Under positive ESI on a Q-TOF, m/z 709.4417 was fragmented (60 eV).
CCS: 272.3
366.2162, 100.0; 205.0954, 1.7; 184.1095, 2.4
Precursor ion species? [2M+Na]+
exact_mass_neutral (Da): 343.2260
Write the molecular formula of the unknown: C20H29N3O2
Which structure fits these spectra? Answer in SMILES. O=C(NCC1CN2CCCC2CO1)N1CCC(Cc2ccccc2)C1
